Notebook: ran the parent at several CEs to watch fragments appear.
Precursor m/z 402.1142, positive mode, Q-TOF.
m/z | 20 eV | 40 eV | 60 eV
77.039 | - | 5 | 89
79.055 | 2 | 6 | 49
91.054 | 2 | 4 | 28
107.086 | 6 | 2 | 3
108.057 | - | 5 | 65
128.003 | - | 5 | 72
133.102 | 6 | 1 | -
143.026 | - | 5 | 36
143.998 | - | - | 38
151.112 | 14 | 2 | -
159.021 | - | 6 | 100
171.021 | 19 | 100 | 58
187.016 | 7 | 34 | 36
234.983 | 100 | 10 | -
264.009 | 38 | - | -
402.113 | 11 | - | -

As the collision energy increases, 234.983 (C8H8ClO4S+) gives way to 159.021 (C7H8ClO2+) as the dominant ion.
Anyone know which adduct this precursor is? [M+H]+
What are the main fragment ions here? 264.009 C9H11ClNO4S+, 234.983 C8H8ClO4S+, 171.021 C8H8ClO2+, 159.021 C7H8ClO2+, 151.112 C10H15O+, 143.026 C7H8ClO+, 91.054 C7H7+, 79.055 C6H7+
Molecular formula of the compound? C18H24ClNO5S
Identify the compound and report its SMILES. COc1cc(Cl)c(S(=O)(=O)N2CC3(CCOCC3)C2C2CC2)cc1OC
